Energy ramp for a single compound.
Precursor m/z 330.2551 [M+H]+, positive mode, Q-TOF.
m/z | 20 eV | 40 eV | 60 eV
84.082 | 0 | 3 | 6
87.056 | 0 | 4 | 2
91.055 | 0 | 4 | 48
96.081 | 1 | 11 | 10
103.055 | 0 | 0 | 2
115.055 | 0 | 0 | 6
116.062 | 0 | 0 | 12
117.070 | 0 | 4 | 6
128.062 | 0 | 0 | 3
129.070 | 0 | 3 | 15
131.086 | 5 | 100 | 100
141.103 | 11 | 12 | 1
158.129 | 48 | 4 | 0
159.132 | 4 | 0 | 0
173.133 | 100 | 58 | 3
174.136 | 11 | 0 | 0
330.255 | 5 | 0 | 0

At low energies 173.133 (C13H17+) dominates the spectrum; 131.086 (C10H11+) does so at high energies.
Q: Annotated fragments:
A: 173.133 C13H17+; 158.129 C7H16N3O+; 141.103 C7H13N2O+; 131.086 C10H11+; 129.070 C10H9+; 116.062 C9H8+; 96.081 C6H10N+; 91.055 C7H7+
Q: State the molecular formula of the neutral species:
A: C20H31N3O
Q: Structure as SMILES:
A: CC(C)c1ccc2c(c1)C(NC1CCN(CC(N)=O)CC1)CCC2
Q: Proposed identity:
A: 2-(4-{[7-(propan-2-yl)-1,2,3,4-tetrahydronaphthalen-1-yl]amino}piperidin-1-yl)acetamide
